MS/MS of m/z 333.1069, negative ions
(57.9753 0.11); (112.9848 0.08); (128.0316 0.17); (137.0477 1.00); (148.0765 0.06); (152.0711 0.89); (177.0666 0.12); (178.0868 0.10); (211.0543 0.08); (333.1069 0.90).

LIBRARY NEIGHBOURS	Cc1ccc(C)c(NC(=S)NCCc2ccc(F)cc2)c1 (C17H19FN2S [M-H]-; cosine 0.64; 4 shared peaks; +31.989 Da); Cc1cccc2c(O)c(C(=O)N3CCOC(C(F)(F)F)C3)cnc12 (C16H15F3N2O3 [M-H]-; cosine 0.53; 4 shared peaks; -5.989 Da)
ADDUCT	[M-H]-
FORMULA	C17H19FN2O2S
RDBE	9
SMILES	COc1cc(NC(=S)NCCc2ccc(F)cc2)cc(OC)c1
INSTRUMENT	Orbitrap ID-X
COLLISION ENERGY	stepped or merged NCE 15/20/30/60
